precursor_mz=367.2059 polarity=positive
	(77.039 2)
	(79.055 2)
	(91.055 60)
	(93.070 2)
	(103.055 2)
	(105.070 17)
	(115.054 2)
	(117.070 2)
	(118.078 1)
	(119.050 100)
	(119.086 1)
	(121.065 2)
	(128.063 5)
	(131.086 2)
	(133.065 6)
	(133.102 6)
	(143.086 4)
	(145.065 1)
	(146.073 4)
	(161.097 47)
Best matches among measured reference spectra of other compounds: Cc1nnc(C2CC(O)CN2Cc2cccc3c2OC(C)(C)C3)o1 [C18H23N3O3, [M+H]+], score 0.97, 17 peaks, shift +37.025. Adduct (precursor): [M+H]+. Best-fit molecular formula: C19H30N2O3S. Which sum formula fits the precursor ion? C19H31N2O3S+. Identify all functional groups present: tertiary amine, sulfonamide, benzene ring, piperidine. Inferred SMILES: CCCS(=O)(=O)NC1CCN(Cc2cccc3c2OC(C)(C)C3)CC1. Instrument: Bruker timsTOF Pro 2. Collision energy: 60 eV. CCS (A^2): 190.6.
